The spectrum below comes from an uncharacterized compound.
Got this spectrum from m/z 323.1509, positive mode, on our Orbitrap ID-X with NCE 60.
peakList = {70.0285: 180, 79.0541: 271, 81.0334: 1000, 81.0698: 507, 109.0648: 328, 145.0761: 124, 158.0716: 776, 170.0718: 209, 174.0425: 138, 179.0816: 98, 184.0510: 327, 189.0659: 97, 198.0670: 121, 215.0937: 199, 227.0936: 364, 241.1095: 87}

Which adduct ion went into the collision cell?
[M+H]+
What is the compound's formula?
C18H18N4O2
Translate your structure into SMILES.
CC(Cc1ccco1)N1CC(O)=C(c2nc3ccccc3[nH]2)C1=N
